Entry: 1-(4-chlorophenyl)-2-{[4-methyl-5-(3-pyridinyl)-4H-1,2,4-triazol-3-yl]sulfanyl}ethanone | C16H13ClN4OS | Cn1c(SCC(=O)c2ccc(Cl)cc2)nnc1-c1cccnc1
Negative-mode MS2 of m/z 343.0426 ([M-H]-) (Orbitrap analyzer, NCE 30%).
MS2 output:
55.0296 67
170.9667 20
177.0229 54
182.9669 19 C8H4ClOS-
184.9819 20
189.0229 100
203.0390 25 C9H7N4S-
204.0464 61
313.0305 47 C15H10ClN4S-
328.0179 49 C15H9ClN4OS-
343.0413 97 C16H12ClN4OS-
